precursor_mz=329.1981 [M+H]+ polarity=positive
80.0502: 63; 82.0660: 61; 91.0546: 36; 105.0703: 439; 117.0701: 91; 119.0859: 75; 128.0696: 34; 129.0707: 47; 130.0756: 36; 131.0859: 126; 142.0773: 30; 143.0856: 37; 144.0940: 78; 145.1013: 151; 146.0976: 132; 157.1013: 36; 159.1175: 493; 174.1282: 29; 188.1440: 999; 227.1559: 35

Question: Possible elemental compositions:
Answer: C12H30Cl2N6 (-0.2 ppm), C10H26ClFN8O (+1.9 ppm), C18H24N4O2 (+2.7 ppm), C18H32OS2 (+4.2 ppm), C13H25ClN8 (+5.3 ppm); 29 CHNOPSFCl formulas within 10 ppm
Question: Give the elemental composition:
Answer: C18H24N4O2
Question: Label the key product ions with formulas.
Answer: 188.1440 C13H18N+; 159.1175 C12H15+; 105.0703 C8H9+
Question: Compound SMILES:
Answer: c1ccc(C)c(C2CC(C)N(CCc3cn(CC(=O)O)nn3)C2)c1
Question: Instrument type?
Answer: Bruker timsTOF Pro 2
Question: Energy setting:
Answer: 40 eV
Question: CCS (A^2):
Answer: 183.2
